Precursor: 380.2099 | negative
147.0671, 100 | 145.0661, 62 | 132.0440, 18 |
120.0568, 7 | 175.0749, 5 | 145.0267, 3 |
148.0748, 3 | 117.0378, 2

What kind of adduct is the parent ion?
[M-H]-
Uncharged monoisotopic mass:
381.2165
Possible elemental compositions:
C21H27N5O2 (+1.8 ppm), C16H33FN3O4P (-5.5 ppm), C14H32FN7S2 (+7.1 ppm), C18H37ClNO3P (-7.3 ppm), C16H25F2N9 (-7.7 ppm); 35 CHNOPSFCl formulas within 10 ppm
What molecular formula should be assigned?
C21H27N5O2
Compound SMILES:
CCOc1ccc(C2(CNc3ccc4nnc(CC)n4n3)CCOCC2)cc1
MS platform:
Bruker timsTOF Pro 2
Collision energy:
60 eV
Collision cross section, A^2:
202.0
